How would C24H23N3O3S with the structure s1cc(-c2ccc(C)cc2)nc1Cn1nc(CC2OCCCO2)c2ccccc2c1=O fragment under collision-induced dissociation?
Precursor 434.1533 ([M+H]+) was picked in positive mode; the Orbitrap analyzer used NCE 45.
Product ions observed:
59.049:45[C3H7O+] 87.044:474[C4H7O2+] 146.060:34 148.034:229 188.053:999[C11H10NS+] 201.066:20[C11H9N2O2+] 376.112:27[C21H18N3O2S+]
